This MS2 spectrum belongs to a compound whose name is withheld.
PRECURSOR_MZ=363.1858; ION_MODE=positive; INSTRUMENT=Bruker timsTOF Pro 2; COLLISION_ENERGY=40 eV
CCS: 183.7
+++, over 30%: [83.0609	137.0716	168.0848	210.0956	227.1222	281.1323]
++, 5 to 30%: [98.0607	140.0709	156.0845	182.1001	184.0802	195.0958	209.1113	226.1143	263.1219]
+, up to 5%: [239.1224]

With [M+H]+ as the ion type, we get M = 363.1858 - 1.0073 = 362.1785.
For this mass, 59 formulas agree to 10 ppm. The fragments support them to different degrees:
C15H27FN4O3S -0.7 ppm, 99%
C16H31N2O3PS -2.1 ppm, 99%
C18H26N4O2S +2.4 ppm, 100%
C13H27ClN8S +4.8 ppm, 93%
Fragment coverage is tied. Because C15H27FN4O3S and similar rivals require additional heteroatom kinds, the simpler C18H26N4O2S is chosen (+2.4 ppm; RDBE 8).
Fragments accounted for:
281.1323 C14H21N2O2S+, loss of C4H6N2
227.1222 C11H19N2OS+, loss of C7H8N2O
210.0956 C11H16NOS+, loss of C7H11N3O
137.0716 C7H9N2O+, loss of C11H18N2OS
83.0609 C4H7N2+, loss of C14H20N2O2S
For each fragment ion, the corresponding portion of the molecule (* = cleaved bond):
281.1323 *CCC(=O)N1CCOC(c2nc(C(C)(C)C)cs2)C1
227.1222 *N1CCOC(c2nc(C(C)(C)C)cs2)C1
210.0956 *CCOC(C*)c1nc(C(C)(C)C)cs1
137.0716 *C(=O)CCn1cc(C)cn1
Record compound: 1-[2-(4-tert-butyl-1,3-thiazol-2-yl)morpholin-4-yl]-3-(4-methyl-1H-pyrazol-1-yl)propan-1-one [C18H26N4O2S] Cc1cnn(CCC(=O)N2CCOC(c3nc(C(C)(C)C)cs3)C2)c1
